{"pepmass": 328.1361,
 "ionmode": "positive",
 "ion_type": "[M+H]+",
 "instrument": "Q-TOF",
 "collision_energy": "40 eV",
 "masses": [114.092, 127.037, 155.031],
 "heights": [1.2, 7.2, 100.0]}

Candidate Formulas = C16H19F2NO4 (+1.9 ppm), C10H20F2N5O3P (+5.0 ppm), C14H16F3N5O (-5.7 ppm); 45 CHNOPSFCl formulas within 10 ppm
Formula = C16H19F2NO4
Fragments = 155.031 C8H5F2O+, 127.037 C7H5F2+
Smiles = c1(F)cc(C)c(F)cc1C(=O)N(CCC(=O)O)CC1CCCO1
